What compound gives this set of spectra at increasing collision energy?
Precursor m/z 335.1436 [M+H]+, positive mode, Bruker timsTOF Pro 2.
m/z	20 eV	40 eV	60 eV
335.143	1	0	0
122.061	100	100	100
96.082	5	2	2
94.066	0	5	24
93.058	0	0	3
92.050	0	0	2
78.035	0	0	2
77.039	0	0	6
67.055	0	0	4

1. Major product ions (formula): 122.061 C7H8NO+, 94.066 C6H8N+
2. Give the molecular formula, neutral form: C17H22N2O3S
3. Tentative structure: Cc1ccc(C(=O)NC(C)CS(=O)(=O)c2ccc(C)cc2)n1C
